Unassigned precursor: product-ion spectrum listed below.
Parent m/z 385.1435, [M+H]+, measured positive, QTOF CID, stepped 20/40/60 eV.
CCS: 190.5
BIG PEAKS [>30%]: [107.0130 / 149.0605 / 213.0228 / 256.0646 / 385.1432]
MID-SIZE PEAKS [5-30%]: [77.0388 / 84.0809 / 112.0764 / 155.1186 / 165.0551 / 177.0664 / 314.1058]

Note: [M+H]+ assumed; M = 385.1435 - 1.0073 = 384.1362 Da.
Mass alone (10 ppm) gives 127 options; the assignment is C17H24N2O6S, error +1.9 ppm, RDBE 7.
Given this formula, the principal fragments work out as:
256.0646 C11H14NO4S+, loss of C6H11NO2
213.0228 C9H9O4S+, loss of C8H16N2O2
155.1186 C8H15N2O+, loss of C9H10O5S
149.0605 C9H9O2+, loss of C8H16N2O4S
112.0764 C6H10NO+, loss of C11H15NO5S
107.0130 C6H3O2+, loss of C11H22N2O4S
84.0809 C5H10N+, loss of C12H15NO6S
Putative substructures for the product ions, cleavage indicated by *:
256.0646 *CN(C)S(=O)(=O)c1ccc2c(c1)OCCCO2
213.0228 *S(=O)(=O)c1ccc2c(c1)OCCCO2
155.1186 *CC1CCCN1C(=O)CN(*)C
149.0605 *c1ccc2c(c1)OCCCO2
The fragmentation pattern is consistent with CN(CC(=O)N1CCCC1CO)S(=O)(=O)c1ccc2c(c1)OCCCO2, formula C17H24N2O6S.
